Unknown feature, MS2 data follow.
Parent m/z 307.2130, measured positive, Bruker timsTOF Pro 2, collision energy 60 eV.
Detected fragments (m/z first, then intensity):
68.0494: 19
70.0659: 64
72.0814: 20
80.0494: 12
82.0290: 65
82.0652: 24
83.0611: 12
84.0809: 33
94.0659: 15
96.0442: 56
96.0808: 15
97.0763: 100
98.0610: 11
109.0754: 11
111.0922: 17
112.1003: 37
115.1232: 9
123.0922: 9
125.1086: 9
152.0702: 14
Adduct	[M+H]+
Neutral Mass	306.2056
Precursor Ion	C16H27N4O2+
Fragments	112.1003 C6H12N2+; 97.0763 C5H9N2+; 96.0442 C5H6NO+; 84.0809 C5H10N+; 82.0652 C5H8N+; 82.0290 C4H4NO+; 72.0814 C4H10N+; 70.0659 C4H8N+
Formula	C16H26N4O2
Groups	amide, tertiary amine, piperazine, pyrrolidine
Smiles	C1CN(C2CCN(C(=O)Cc3cc(C)no3)C2)CCN1CC
